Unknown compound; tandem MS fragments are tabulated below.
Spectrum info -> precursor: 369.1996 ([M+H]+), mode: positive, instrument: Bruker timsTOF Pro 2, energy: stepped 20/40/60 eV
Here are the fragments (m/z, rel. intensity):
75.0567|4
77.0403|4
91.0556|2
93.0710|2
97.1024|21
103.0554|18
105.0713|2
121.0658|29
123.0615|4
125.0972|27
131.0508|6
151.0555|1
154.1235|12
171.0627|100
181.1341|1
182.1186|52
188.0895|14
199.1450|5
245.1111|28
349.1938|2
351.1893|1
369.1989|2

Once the [M+H]+ adduct is accounted for, M = 369.1996 - 1.0073 = 368.1923 Da.
Accurate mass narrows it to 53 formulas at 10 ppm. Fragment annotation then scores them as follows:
C19H26F2N2O3 +3.2 ppm, 100%
C22H25FN2O2 +6.3 ppm, 100%
C12H23F3N8O2 +7.4 ppm, 100%
The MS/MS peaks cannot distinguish C19H26F2N2O3 from C22H25FN2O2. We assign C19H26F2N2O3 (+3.2 ppm error, RDBE 7).
Major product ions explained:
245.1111 C11H15F2N2O2+, loss of C8H12O
199.1450 C10H19N2O2+, loss of C9H8F2O
188.0895 C9H12F2NO+, loss of C10H15NO2
171.0627 C9H9F2O+, loss of C10H18N2O2
154.1235 C9H16NO+, loss of C10H11F2NO2
125.0972 C8H13O+, loss of C11H14F2N2O2
97.1024 C7H13+, loss of C12H14F2N2O3
Taken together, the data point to FC(F)Oc1cccc(C(C)NC(=O)CNC(=O)CC2CCCCC2)c1 (C19H26F2N2O3).
